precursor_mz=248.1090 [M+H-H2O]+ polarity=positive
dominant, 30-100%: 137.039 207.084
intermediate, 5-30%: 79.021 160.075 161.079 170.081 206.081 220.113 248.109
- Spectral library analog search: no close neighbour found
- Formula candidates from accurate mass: C7H16FN7OS (+0.7 ppm), C11H17F2NO4 (-1.0 ppm), C14H16FNO3 (+3.3 ppm), C11H21Cl2N3 (+3.9 ppm), C10H15N7S (+5.0 ppm); 7 CHNOPSFCl formulas within 5 ppm
- Candidate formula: C14H16FNO3
- Which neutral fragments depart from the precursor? CO (carbon monoxide) to 220.113
- List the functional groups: carboxylic acid; amide; benzene ring; piperidine; aryl fluoride
- Top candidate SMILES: Cc1cc(C(=O)N2CCCC(C(=O)O)C2)ccc1F
- Which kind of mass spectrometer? Orbitrap ID-X
- Collision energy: 20% (normalized)
